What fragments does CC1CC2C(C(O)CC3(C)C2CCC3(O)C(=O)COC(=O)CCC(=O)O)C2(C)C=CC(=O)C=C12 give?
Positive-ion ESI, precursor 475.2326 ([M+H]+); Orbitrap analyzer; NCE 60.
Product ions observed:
101.0230/908, 105.0696/337,
121.0644/576, 135.0802/999,
159.0803/388, 161.0959/988,
185.0961/559, 211.1121/520
